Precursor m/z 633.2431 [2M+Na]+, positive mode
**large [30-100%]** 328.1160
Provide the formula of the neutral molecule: C16H19NO5
MS2 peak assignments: 328.1160 C16H19NNaO5+
Which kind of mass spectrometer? Bruker timsTOF Pro 2
Which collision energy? 40 eV
Collision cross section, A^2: 242.4
